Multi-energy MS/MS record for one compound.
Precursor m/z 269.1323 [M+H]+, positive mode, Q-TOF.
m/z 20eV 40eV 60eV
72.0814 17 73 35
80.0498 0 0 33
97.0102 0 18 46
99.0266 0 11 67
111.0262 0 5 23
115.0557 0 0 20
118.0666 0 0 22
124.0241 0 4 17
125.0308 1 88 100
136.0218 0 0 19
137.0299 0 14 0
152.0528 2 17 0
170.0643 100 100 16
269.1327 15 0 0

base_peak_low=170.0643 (C8H12NOS+); base_peak_high=125.0308 (C6H7NS+)
Interpreted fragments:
170.0643 C8H12NOS+, 152.0528 C8H10NS+, 137.0299 C7H7NS+, 136.0218 C7H6NS+, 125.0308 C6H7NS+, 118.0666 C8H8N+, 111.0262 C6H7S+, 99.0266 C5H7S+
Molecular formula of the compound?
C13H20N2O2S
Proposed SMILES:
CC(C)C(N)C(=O)N1CCOC(c2cccs2)C1
